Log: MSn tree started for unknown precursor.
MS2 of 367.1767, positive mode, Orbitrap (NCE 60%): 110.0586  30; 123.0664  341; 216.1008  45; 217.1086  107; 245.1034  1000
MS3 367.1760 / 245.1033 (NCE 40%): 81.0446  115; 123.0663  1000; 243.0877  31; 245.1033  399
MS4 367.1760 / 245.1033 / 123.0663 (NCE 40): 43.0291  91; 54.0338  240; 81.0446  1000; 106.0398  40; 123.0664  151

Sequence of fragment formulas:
C20H23N4O3+, minus C8H10O gives C12H13N4O2+, minus C7H6O2 gives C5H7N4+
{"adduct": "[M+H]+", "formula": "C20H22N4O3", "class": "Anisoles", "smiles": "COc1ccc(COc2ccc(Cc3cnc(N)nc3N)cc2OC)cc1"}
